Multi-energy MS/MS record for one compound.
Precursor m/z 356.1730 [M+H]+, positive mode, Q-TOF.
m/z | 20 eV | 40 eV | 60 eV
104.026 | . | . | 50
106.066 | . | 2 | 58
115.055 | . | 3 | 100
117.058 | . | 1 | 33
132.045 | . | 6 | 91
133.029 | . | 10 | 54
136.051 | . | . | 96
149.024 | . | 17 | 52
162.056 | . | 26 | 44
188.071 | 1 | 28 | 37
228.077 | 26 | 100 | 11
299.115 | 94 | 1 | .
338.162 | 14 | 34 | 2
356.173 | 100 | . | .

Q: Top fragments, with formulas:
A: 338.162 C18H20N5O2+; 299.115 C15H15N4O3+; 228.077 C12H10N3O2+; 188.071 C11H10NO2+; 162.056 C9H8NO2+; 136.051 C6H6N3O+; 133.029 C8H5O2+; 132.045 C8H6NO+
Q: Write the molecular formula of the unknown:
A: C18H21N5O3
Q: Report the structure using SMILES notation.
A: CNC(=O)Cn1nc(NC(=O)c2cccc(C(=O)NC3CC3)c2)cc1C
